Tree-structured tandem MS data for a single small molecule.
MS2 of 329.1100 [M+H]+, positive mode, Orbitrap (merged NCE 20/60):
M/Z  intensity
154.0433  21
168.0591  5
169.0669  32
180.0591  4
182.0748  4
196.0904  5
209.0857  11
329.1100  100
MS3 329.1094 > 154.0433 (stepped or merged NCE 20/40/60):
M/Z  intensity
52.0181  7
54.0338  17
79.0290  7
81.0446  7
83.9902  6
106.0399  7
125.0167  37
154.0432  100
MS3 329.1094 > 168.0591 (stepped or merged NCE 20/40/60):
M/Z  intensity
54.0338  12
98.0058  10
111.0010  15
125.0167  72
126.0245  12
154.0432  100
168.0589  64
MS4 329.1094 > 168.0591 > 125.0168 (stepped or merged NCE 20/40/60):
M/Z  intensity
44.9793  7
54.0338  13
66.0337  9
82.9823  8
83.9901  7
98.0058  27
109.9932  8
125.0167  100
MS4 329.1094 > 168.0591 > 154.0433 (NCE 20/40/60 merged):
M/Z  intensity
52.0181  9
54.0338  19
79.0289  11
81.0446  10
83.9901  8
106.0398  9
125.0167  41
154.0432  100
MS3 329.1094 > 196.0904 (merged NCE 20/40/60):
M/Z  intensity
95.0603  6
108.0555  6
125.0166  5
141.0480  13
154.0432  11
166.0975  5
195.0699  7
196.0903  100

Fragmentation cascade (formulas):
C13H21N4O2S2+ -(C7H13NO2S)-> C6H8N3S+
C13H21N4O2S2+ -(C6H11NO2S)-> C7H10N3S+ -(C2H5N)-> C5H5N2S+
C13H21N4O2S2+ -(C6H11NO2S)-> C7H10N3S+ -(CH2)-> C6H8N3S+
C13H21N4O2S2+ -(C4H7NO2S)-> C9H14N3S+
FORMULA: C13H20N4O2S2
SMILES: CSc1nccc(N2CCCN(S(=O)(=O)C3CC3)CC2)n1
